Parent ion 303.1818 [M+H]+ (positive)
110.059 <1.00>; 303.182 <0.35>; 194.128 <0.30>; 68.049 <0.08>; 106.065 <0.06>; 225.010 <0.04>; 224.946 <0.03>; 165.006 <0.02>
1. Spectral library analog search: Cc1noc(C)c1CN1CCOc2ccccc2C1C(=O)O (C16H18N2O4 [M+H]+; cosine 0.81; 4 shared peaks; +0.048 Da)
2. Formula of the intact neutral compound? C16H22N4O2
3. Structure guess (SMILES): o1nc(C)c(CN2CCCC(c3nc(C4CC4)no3)C2)c1C
4. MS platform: Orbitrap ID-X
5. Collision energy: NCE 20%
